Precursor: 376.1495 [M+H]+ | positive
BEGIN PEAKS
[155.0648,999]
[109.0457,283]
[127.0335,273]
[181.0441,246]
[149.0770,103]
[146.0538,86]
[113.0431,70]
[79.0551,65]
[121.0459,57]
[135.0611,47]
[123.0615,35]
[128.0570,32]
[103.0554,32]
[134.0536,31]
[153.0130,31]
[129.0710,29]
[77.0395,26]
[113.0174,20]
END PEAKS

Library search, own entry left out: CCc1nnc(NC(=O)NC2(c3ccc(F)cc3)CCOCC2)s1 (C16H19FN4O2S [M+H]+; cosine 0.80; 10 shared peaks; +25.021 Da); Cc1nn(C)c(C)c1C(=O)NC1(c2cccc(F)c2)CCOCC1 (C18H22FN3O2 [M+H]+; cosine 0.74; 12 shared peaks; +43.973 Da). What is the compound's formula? C19H22FN3O2S. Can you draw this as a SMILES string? O=C(Nc1nc2c(s1)CCCC2)NC1(c2cccc(F)c2)CCOCC1. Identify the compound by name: 1-[4-(3-fluorophenyl)oxan-4-yl]-3-(4,5,6,7-tetrahydro-1,3-benzothiazol-2-yl)urea. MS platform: Bruker timsTOF Pro 2. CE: 60 eV. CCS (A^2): 189.0.
